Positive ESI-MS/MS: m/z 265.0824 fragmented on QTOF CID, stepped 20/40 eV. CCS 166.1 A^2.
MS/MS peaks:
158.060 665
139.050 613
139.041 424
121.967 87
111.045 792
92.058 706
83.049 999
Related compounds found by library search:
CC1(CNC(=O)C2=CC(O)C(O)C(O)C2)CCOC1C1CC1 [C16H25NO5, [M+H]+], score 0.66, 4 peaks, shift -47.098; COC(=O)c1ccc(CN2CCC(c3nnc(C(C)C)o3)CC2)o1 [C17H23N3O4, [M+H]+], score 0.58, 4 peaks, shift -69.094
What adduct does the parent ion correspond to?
[M+H]+
State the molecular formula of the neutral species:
C12H12N2O5
Which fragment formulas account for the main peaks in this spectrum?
139.050 C6H7N2O2+, 111.045 C6H7O2+, 83.049 C5H7O+
rdbe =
8
Molecular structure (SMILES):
Cc1cc(C(=O)NCc2cc(C)c(C(=O)O)o2)no1
